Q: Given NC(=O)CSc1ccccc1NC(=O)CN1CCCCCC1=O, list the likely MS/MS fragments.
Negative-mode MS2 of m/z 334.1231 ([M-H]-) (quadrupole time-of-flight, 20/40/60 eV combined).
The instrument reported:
123.0152=24(C6H5NS-) 124.0231=58(C6H6NS-) 138.0386=6(C7H8NS-) 150.0023=72(C7H4NOS-) 164.0181=12(C8H6NOS-) 211.1070=2 260.1409=4 273.1064=24(C15H17N2OS-) 277.1015=12(C14H17N2O2S-) 291.1173=56(C15H19N2O2S-) 317.0957=7(C16H17N2O3S-) 334.1241=100(C16H20N3O3S-)
CCS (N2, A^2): 177.5
